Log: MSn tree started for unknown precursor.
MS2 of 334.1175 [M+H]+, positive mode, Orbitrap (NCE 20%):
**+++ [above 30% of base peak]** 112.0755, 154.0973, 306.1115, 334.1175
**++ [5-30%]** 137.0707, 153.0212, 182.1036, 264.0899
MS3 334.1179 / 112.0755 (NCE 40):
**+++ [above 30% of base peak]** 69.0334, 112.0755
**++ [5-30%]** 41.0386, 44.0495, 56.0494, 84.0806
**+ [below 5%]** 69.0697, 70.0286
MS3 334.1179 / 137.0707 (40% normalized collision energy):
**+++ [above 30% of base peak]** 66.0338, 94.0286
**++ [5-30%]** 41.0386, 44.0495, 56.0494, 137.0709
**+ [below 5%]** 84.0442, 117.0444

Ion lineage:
C14H17ClN7O+, minus C8H7ClN6 gives C6H10NO+
FORMULA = C14H16ClN7O
SMILES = O=C(CCCn1cnnn1)NCCn1cnc2cc(Cl)ccc21
